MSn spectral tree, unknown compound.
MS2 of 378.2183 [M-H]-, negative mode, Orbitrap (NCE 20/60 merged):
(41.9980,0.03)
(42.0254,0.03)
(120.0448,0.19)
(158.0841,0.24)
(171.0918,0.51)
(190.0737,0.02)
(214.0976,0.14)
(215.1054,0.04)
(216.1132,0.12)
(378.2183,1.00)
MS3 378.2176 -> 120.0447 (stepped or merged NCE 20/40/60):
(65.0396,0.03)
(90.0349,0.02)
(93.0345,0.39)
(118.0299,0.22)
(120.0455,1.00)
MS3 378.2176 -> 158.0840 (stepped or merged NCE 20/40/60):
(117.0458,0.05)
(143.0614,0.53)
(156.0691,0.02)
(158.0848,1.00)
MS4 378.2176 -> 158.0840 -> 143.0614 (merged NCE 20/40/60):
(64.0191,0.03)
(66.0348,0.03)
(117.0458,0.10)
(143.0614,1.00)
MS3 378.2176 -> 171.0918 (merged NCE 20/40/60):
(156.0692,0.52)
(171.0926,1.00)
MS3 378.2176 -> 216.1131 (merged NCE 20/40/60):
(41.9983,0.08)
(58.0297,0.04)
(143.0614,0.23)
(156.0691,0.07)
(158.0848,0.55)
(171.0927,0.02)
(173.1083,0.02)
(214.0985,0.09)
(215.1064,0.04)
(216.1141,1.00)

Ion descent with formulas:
C23H28N3O2- -(C16H22N2O)-> C7H6NO-
C23H28N3O2- -(C13H18NO2)-> C10H10N2- -(CH3)-> C9H7N2-
C23H28N3O2- -(C12H17NO2)-> C11H11N2-
C23H28N3O2- -(C11H14O)-> C12H14N3O-
Determine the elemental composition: C23H29N3O2
SMILES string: CCCCOc1ccc(CNC(=O)CCc2ccc3nc(CC)[nH]c3c2)cc1
Name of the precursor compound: N-[(4-BUTOXYPHENYL)METHYL]-3-(2-ETHYL-1H-1,3-BENZODIAZOL-5-YL)PROPANAMIDE
